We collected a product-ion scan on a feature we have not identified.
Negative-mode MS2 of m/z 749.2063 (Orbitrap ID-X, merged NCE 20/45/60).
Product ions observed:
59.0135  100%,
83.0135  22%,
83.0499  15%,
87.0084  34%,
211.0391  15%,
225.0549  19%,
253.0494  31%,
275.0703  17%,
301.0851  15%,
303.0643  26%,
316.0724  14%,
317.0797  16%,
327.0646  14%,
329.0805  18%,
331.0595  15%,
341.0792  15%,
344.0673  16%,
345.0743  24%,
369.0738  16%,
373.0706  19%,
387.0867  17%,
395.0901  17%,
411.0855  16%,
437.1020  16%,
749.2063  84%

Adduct [M-H]- -> M = 749.2063 + 1.0073 = 750.2136 Da
Accurate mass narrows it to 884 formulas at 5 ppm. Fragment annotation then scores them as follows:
C37H37Cl2FN6O6 0.0 ppm, 100%
C42H38O11S +0.1 ppm, 100%
C38H38O16 -3.2 ppm, 100%
Equal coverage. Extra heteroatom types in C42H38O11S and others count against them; C38H38O16 stands (-3.2 ppm, RDBE 20).
Fragments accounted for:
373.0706 C22H13O6-, loss of C16H24O10
345.0743 C21H13O5-, loss of C17H24O11
253.0494 C15H9O4-, loss of C23H28O12
83.0135 C4H3O2-, loss of C34H34O14
59.0135 C2H3O2-, loss of C36H34O14; acetate or sugar cross-ring ion
The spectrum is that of Julichrome Q3-3, C38H38O16, SMILES CC(=O)OC(C)C1C(C)(O)CC(=O)C23OC12C(=O)c1ccc(-c2ccc4c(c2O)C(O)C25OC2(C4=O)C(C(C)OC(C)=O)C(C)(O)CC5=O)c(O)c1C3O.
Biosynthetic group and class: Polyketides / Polycyclic aromatic polyketides
